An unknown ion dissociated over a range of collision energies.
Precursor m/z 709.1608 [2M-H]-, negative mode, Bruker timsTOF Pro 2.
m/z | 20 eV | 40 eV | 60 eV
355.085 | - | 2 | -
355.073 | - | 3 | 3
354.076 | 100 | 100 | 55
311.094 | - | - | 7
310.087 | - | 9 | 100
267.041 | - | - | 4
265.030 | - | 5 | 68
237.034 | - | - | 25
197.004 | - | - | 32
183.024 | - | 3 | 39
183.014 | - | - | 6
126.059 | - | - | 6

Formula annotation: C14H17N3O6S. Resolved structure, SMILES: CN(CC(=O)O)C(=O)C1CC(=O)N(c2cccc(S(N)(=O)=O)c2)C1. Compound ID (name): 2-{N-methyl-1-[5-oxo-1-(3-sulfamoylphenyl)pyrrolidin-3-yl]formamido}acetic acid.
